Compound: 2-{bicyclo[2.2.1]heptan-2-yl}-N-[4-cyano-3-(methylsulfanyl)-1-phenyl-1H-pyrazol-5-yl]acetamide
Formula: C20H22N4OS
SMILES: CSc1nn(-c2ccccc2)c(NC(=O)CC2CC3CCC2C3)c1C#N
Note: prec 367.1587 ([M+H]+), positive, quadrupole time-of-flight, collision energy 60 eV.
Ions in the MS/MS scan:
67.0543: 279 <C5H7+> / 77.0387: 355 <C6H5+> / 95.0858: 190 <C7H11+> / 109.1015: 196 <C8H13+> / 119.0608: 999
129.0453: 255 / 131.0610: 877 / 142.0530: 253 / 156.0563: 665 / 157.0632: 382
158.0718: 382 / 167.0485: 200 / 183.0672: 311 <C10H7N4+> / 184.0750: 621 / 216.0467: 235
231.0703: 193 <C11H11N4S+>
Collision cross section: 193.4
